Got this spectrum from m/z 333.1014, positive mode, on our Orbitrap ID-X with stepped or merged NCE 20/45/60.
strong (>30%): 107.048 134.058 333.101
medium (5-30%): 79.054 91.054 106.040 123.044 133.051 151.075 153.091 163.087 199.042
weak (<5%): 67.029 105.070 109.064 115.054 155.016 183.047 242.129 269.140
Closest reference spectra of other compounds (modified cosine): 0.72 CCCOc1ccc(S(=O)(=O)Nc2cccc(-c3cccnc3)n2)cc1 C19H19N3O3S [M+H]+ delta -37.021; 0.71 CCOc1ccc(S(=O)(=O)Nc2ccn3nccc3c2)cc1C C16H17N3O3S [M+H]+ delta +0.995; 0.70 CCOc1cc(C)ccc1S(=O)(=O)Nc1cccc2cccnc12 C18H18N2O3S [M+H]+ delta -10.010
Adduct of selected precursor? [M+H]+
Best-fit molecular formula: C15H16N4O3S
Can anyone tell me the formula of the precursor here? C15H17N4O3S+
Annotated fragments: 199.042 C9H11O3S+, 155.016 C7H7O2S+, 134.058 C6H6N4+, 133.051 C6H5N4+, 105.070 C8H9+, 91.054 C7H7+, 79.054 C6H7+
Annotated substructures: sulfonamide; benzene ring; pyrazole; pyrimidine
Structure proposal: c1nc2ccnn2cc1NS(=O)(=O)c1ccc(OCC)c(C)c1
